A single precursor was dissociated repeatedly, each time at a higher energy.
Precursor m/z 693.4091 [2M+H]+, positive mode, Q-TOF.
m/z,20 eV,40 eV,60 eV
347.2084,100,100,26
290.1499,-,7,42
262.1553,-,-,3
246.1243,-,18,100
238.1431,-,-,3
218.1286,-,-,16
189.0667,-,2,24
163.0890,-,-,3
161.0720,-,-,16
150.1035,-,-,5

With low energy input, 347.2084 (C18H27N4O3+) is the prominent product ion; with high energy input, 246.1243 (C13H16N3O2+) is.
Fragments	347.2084 C18H27N4O3+; 290.1499 C15H20N3O3+; 246.1243 C13H16N3O2+; 218.1286 C12H16N3O+; 189.0667 C10H9N2O2+; 161.0720 C9H9N2O+
Formula	C18H26N4O3
Smiles	Cn1ccnc1C1C(C(=O)N2CCCCCO2)CCC(=O)N1C1CC1
